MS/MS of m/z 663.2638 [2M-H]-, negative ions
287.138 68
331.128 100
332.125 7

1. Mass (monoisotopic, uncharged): 332.1348
2. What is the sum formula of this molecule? C15H19F3N2O3
3. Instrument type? Bruker timsTOF Pro 2
4. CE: 40 eV
5. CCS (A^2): 241.9
